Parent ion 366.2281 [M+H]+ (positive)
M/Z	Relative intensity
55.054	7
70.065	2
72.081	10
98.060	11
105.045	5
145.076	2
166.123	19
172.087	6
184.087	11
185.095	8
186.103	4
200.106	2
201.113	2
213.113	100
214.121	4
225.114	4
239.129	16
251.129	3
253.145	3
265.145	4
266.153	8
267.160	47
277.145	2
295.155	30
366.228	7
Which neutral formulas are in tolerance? C16H27F4N5 (+1.5 ppm), C21H27N5O (-2.0 ppm), C18H33F2NO2S (+2.2 ppm), C13H29ClFN9 (-2.8 ppm); 12 CHNOPSFCl formulas within 5 ppm. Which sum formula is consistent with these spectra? C21H27N5O. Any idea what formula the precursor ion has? C21H28N5O+. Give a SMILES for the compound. CCc1cc(N2CCC(C(=O)N3CCCC3)CC2)nc(-c2ccccn2)n1. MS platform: Orbitrap ID-X. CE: NCE 60.
